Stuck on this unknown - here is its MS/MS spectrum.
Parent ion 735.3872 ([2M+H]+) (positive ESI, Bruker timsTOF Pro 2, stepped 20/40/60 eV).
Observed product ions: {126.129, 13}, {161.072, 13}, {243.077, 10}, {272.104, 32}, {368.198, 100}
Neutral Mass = 367.1896
Precursor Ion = C42H51N6O6+
Fragments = 368.198 C21H26N3O3+; 272.104 C14H14N3O3+; 243.077 C13H11N2O3+; 161.072 C9H9N2O+; 126.129 C8H16N+
Formula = C21H25N3O3
Rdbe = 11
Groups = amide; lactam; benzene ring
Smiles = CC1CCC(N2CC(C(=O)Nc3ccc(-c4cnco4)cc3)CC2=O)CC1
